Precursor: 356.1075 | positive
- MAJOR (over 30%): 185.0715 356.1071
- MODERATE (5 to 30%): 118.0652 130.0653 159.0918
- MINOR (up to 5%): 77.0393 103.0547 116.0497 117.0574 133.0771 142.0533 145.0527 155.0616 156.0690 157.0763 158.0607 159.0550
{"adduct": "[M+H]+", "formula": "C18H17N3O3S", "smiles": "Cc1c(C(=O)Nc2cccc(S(C)(=O)=O)c2)cnn1-c1ccccc1", "instrument": "Bruker timsTOF Pro 2", "collision_energy": "20/40/60 eV combined", "ccs": "177.1"}
